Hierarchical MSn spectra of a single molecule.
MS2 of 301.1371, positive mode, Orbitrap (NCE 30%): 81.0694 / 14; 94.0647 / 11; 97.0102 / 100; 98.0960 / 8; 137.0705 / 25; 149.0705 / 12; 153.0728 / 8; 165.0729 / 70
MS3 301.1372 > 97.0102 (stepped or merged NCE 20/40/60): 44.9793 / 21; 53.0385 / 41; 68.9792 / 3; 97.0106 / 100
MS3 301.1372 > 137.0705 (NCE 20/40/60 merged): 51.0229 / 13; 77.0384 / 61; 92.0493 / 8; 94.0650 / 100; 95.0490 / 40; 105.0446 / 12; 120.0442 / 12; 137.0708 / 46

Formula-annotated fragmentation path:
C17H21N2OS+ -(C12H16N2O)-> C5H5S+
C17H21N2OS+ -(C10H12S)-> C7H9N2O+
1. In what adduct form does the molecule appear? [M+H]+
2. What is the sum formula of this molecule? C17H20N2OS
3. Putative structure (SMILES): O=C(NCC1(c2cccs2)CCCC1)Nc1ccccc1
